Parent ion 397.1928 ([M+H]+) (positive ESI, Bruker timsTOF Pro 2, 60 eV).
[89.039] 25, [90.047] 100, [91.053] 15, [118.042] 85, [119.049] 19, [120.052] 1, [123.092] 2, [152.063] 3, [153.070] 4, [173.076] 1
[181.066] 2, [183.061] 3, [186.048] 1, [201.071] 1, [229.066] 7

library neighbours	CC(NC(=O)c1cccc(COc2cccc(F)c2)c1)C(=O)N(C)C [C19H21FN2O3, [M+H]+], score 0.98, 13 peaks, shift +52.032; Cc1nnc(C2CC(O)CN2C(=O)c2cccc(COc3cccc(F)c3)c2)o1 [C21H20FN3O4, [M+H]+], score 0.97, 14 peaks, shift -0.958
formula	C23H25FN2O3
precursor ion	C23H26FN2O3+
fragments	229.066 C14H10FO2+, 153.070 C12H9+, 118.042 C8H6O+, 90.047 C7H6+, 89.039 C7H5+
groups	amide; lactam; benzene ring; piperidine; aryl fluoride
smiles	O=C(c1cccc(COc2cccc(F)c2)c1)N1CCC(N2CCCC2=O)CC1
